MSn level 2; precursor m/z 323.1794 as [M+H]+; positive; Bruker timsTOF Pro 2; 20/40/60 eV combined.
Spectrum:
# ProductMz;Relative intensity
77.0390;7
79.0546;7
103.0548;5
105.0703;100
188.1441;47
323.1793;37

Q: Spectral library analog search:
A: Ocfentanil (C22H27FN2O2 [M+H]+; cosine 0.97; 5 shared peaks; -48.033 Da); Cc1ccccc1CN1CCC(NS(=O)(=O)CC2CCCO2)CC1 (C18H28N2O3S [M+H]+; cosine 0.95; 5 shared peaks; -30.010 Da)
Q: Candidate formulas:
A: C17H26N2O2S (+1.9 ppm), C14H25ClF2N4 (-4.5 ppm), C10H23FN8OS (+6.7 ppm), C19H24F2O2 (-7.2 ppm), C14H28Cl2N4 (+9.4 ppm); 29 CHNOPSFCl formulas within 10 ppm
Q: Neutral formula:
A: C17H26N2O2S
Q: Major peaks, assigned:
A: 188.1441 C13H18N+; 105.0703 C8H9+; 103.0548 C8H7+; 79.0546 C6H7+; 77.0390 C6H5+
Q: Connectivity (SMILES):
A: Cc1cccc(CN2CCC(N3CCS(=O)(=O)CC3)CC2)c1
